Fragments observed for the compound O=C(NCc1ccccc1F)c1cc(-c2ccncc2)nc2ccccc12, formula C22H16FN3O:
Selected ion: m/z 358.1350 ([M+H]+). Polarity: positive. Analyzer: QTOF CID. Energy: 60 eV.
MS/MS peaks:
206.0839, 100 = C14H10N2+ | 205.0765, 100 = C14H9N2+ | 232.0874, 41 = C15H10N3+ | 179.0734, 14 | 180.0802, 9 | 248.0819, 9 = C15H10N3O+ | 194.0845, 8 | 250.0976, 6 = C15H12N3O+ | 178.0649, 5 | 152.0618, 5 | 128.0499, 4 = C9H6N+ | 109.0448, 4 = C7H6F+ | 358.1354, 3 = C22H17FN3O+ | 151.0548, 2
